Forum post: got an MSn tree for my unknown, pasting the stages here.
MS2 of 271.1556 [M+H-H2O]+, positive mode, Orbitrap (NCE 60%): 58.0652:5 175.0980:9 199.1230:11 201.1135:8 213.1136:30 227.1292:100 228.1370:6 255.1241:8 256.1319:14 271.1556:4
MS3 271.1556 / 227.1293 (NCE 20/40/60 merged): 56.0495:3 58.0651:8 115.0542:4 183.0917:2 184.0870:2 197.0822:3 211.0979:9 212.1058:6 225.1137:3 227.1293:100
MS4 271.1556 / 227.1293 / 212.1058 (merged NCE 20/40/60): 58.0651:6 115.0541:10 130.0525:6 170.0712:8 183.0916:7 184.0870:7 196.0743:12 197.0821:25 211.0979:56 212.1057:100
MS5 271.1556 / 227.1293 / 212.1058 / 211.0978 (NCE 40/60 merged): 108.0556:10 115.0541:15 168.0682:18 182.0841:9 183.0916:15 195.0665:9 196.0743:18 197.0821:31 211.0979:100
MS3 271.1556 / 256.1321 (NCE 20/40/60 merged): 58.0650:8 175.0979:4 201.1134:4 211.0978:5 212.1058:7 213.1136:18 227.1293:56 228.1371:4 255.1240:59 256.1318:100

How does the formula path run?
C15H19N4O+, minus C2H4O gives C13H15N4+, minus CH3 gives C12H12N4+, minus H gives C12H11N4+
C15H19N4O+, minus CH3 gives C14H16N4O+
FORMULA: C15H20N4O2
SMILES: c1cc(OC)ccc1-c1[nH]ncc1C(=O)N(C)CCNC
